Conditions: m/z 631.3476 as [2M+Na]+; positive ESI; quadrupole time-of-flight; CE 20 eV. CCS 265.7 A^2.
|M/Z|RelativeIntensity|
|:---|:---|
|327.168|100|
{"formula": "C17H24N2O3", "rdbe": "7"}
